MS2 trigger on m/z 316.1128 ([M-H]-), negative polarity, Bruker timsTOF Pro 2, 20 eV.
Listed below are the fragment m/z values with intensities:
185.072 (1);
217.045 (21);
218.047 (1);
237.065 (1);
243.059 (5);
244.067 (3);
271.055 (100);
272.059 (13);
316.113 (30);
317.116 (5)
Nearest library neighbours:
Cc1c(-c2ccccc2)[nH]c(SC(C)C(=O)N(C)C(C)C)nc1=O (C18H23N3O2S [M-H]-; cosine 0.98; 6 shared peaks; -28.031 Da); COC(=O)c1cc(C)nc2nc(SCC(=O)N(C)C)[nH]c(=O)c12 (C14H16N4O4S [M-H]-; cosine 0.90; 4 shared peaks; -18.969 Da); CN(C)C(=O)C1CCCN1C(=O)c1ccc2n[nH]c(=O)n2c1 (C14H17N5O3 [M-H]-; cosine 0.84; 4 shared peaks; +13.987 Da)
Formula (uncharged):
C16H19N3O2S
Which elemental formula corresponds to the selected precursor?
C16H18N3O2S-
Annotated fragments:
271.055 C14H11N2O2S-, 243.059 C13H11N2OS-, 217.045 C11H9N2OS-
IHD?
9
Structure, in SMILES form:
Cc1c(-c2ccccc2)[nH]c(SC(C)C(=O)N(C)C)nc1=O
